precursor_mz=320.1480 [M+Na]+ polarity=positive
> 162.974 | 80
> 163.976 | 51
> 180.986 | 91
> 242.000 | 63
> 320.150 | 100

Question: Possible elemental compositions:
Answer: C16H19N5O (-0.6 ppm), C16H27NS2 (+1.0 ppm), C8H21ClFN9 (-1.6 ppm), C8H23N7O3S (+1.6 ppm); 10 CHNOPSFCl formulas within 5 ppm
Question: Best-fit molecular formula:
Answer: C16H19N5O
Question: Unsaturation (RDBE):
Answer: 10
Question: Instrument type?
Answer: Orbitrap ID-X
Question: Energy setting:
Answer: 20% (normalized)
